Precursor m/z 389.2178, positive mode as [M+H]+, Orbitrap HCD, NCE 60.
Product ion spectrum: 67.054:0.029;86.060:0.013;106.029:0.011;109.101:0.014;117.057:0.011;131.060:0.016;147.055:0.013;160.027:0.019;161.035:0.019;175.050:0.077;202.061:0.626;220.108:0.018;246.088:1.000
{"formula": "C20H28N4O4", "smiles": "O=C(NCC1(O)CCCCCC1)Nc1ccc2nc(N3CCOCC3)oc2c1"}
